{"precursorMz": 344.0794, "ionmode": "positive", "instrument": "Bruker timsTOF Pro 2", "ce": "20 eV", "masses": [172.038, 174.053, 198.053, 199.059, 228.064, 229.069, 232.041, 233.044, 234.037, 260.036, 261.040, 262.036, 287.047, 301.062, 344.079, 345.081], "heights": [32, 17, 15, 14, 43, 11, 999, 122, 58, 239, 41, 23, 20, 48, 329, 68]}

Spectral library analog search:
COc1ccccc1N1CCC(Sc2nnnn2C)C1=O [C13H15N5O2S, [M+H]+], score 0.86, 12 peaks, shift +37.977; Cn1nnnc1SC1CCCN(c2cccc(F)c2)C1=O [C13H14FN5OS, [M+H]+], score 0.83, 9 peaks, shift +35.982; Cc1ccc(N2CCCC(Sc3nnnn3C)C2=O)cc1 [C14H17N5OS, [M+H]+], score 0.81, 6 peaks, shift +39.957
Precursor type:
[M+H]+
Monoisotopic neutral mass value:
343.0715
Formula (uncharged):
C13H12F3N5OS
Q: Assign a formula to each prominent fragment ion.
260.036 C11H9F3NOS+, 232.041 C10H9F3NS+, 228.064 C11H9F3NO+
Groups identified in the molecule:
lactam; thioether; benzene ring; trifluoromethyl
Connectivity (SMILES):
Cn1nnnc1SC1CCN(c2ccc(C(F)(F)F)cc2)C1=O
